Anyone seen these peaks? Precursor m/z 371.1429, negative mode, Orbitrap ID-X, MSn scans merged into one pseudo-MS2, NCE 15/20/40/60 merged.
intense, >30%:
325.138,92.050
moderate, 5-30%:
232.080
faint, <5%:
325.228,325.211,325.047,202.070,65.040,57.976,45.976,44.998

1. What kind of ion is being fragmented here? [M+HCOO]-
2. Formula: C19H22N2OS
3. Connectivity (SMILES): c1ccccc1C1(CNC(=S)Nc2ccccc2)CCOCC1
